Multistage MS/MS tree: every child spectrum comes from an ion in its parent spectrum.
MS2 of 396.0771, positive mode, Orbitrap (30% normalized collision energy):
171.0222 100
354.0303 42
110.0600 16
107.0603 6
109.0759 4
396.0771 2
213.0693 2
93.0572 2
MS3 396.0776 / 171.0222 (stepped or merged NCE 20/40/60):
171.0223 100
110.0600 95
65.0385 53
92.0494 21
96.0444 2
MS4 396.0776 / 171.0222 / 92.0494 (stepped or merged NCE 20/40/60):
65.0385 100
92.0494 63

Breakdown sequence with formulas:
C17H19ClN3O4S+, minus C11H12ClNO2 gives C6H7N2O2S+, minus HNO2S gives C6H6N+
Adduct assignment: [M+H]+
State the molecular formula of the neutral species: C17H18ClN3O4S
Proposed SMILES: CC(C)N(Cc1ccccn1)S(=O)(=O)c1cc2c(cc1Cl)NC(=O)CO2
